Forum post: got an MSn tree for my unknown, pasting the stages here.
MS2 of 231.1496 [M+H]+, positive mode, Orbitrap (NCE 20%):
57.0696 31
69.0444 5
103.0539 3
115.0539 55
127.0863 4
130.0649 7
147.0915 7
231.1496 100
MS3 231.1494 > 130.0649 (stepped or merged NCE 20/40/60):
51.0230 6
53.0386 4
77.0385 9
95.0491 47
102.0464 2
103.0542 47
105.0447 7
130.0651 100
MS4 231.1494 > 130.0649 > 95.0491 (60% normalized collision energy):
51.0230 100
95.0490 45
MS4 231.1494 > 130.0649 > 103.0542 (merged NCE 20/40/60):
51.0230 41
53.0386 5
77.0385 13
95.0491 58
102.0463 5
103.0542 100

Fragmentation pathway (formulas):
C14H19N2O+ -(C5H11NO)-> C9H8N+ -(CHN)-> C8H7+
1. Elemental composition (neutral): C14H18N2O
2. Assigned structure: CC(C)(C)C(=O)N1N=CCC1c1ccccc1
